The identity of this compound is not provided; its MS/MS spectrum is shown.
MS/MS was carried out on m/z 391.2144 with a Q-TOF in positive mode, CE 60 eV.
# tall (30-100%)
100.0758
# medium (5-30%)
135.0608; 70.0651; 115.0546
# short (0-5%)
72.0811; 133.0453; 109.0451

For [M+H]+ the neutral molecule weighs 391.2144 - 1.0073 = 390.2071.
Accurate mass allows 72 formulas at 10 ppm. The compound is C20H27FN4O3 (+1.0 ppm, 9 rings plus double bonds).
Assigned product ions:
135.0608 C9H8F+, loss of C11H20N4O3
115.0546 C9H7+, loss of C11H21FN4O3
100.0758 C5H10NO+, loss of C15H18FN3O2; methylene-morpholinium
72.0811 C4H10N+, loss of C16H18FN3O3
70.0651 C4H8N+, loss of C16H20FN3O3
Fragments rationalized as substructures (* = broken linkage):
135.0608 *C1CCc2c(F)cccc21
115.0546 *c1cccc2c1CCC2*
100.0758 *CN1CCOCC1
It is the C20H27FN4O3 compound drawn as O=C(CN1CCOCC1)N1CCN(C(=O)NC2CCc3c(F)cccc32)CC1.
